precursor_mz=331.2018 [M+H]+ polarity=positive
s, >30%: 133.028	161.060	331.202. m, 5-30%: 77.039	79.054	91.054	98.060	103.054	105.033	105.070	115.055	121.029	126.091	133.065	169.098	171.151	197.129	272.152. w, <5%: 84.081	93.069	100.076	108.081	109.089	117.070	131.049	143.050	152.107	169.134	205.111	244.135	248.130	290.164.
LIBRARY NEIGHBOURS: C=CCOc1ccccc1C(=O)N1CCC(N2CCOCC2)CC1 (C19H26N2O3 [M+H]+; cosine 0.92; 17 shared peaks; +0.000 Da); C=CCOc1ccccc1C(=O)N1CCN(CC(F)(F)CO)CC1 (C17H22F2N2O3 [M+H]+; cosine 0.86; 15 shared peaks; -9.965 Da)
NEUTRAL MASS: 330.1943
FORMULA: C19H26N2O3
FRAGMENTS: 161.060 C10H9O2+; 133.028 C8H5O2+; 105.070 C8H9+
GROUPS: amide, alcohol, tertiary amine, benzene ring, piperidine, pyrrolidine
SMILES: C1CN(C(=O)c2ccccc2OCC=C)CCC1N1CCC(O)C1
INSTRUMENT: Bruker timsTOF Pro 2
COLLISION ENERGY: stepped 20/40/60 eV
CCS: 172.9
